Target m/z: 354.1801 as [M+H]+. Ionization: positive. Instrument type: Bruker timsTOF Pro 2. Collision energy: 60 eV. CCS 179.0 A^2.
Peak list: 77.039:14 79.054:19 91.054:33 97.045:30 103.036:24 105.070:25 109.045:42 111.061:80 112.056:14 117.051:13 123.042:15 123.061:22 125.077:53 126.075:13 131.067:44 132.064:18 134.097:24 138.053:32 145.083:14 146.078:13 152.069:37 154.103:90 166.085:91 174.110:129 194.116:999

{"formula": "C18H22F3N3O", "smiles": "n1c(CN2CCC(C(F)(F)F)C(C)(C)C2)n(C)c(=O)c2ccccc12", "name": "2-{[3,3-dimethyl-4-(trifluoromethyl)piperidin-1-yl]methyl}-3-methyl-3,4-dihydroquinazolin-4-one"}
